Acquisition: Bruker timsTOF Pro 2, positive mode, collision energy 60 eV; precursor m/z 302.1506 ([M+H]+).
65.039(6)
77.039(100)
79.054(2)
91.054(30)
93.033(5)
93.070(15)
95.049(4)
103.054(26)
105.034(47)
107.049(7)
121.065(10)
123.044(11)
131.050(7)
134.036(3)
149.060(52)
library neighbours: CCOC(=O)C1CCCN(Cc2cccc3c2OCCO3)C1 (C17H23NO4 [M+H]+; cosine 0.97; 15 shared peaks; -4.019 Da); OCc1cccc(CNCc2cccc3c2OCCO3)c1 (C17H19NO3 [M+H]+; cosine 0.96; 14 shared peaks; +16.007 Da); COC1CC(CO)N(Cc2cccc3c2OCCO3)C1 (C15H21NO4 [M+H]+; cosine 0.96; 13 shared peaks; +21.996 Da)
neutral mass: 301.1426
formula: C16H19N3O3
smiles: OC1CC(NCc2cccc3c2OCCO3)C1n1cccn1
